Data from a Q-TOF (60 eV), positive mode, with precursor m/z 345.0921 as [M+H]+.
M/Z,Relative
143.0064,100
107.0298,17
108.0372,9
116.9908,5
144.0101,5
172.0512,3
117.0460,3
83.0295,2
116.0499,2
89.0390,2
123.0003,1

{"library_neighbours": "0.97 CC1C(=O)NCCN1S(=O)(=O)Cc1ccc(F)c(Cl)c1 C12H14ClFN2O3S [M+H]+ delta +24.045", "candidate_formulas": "C17H14ClFN4O (+2.3 ppm), C17H22ClFS2 (+3.7 ppm), C12H21ClO9 (-7.5 ppm), C15H8N10O (-10.0 ppm); 101 CHNOPSFCl formulas within 10 ppm", "formula": "C17H14ClFN4O", "smiles": "CN(Cc1c(F)cccc1Cl)C(=O)c1cnn(-c2ccccc2)n1"}
